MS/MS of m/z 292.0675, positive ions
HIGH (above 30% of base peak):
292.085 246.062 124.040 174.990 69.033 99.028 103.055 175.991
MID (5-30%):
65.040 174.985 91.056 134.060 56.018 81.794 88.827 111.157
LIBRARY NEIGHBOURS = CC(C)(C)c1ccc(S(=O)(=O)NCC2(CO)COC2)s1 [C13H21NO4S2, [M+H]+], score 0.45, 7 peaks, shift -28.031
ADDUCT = [M+H]+
FORMULA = C11H17NO4S2
GROUPS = carboxylic acid, sulfonamide, thiophene
SMILES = CC(C)C(NS(=O)(=O)c1sc(C)cc1C)C(=O)O
INSTRUMENT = Bruker timsTOF Pro 2
COLLISION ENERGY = 20/40/60 eV combined
CCS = 169.8
